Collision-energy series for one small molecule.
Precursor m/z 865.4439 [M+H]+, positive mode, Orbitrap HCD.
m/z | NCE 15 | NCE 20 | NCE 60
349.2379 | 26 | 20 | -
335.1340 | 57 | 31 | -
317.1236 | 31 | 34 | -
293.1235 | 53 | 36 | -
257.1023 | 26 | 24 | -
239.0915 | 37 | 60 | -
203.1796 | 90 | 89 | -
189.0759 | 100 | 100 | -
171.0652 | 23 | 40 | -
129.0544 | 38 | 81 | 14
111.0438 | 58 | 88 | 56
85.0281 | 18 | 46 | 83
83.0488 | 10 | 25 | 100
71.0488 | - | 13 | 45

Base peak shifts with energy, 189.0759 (C8H13O5+) first, then 83.0488 (C5H7O+) at the top of the ramp.
formula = C41H68O19
class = Terpene glycosides
smiles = OC1C(O)C(OCC(C)=CCCC(C)=CCCC(C)(O)C=C)OC(C)C1OC1OC(C)C(OC2OC(C)C(OC3OC(C)C(OC(C)=O)C(O)C3O)C(O)C2O)C(O)C1O
